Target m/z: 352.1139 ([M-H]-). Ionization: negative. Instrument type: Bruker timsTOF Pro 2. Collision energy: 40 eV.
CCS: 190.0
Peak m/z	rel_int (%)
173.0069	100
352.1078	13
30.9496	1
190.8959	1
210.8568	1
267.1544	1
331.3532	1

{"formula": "C16H20FN3O3S", "groups": "sulfonamide, benzene ring, aryl fluoride", "smiles": "Cc1nnc(CC2CCC(NS(=O)(=O)c3ccc(C)c(F)c3)C2)o1", "name": "3-fluoro-4-methyl-N-[(1S,3R)-3-[(5-methyl-1,3,4-oxadiazol-2-yl)methyl]cyclopentyl]benzene-1-sulfonamide"}
